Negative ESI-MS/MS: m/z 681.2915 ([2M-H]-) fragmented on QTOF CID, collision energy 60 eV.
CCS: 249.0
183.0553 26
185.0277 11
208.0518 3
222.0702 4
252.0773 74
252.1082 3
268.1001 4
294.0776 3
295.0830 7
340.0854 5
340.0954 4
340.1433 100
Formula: C17H19N5O3
Rdbe: 11
Groups: amide, urea, benzene ring, furan, pyrazole
Smiles: CN(C)C(=O)NCCNC(=O)c1c[nH]nc1-c1cc2ccccc2o1
